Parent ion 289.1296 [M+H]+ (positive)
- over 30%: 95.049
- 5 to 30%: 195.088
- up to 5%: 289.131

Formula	C14H16N4O3
Fragments	195.088 C8H11N4O2+; 95.049 C6H7O+
Groups	nitrile; furan; pyrimidine
Smiles	Cc1occc1CN(C)c1c(C#N)c(=O)n(C)c(=O)n1C
Name	1,3-dimethyl-6-{methyl[(2-methylfuran-3-yl)methyl]amino}-2,4-dioxo-1,2,3,4-tetrahydropyrimidine-5-carbonitrile
Instrument	Bruker timsTOF Pro 2
Collision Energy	20 eV
Ccs	232.3
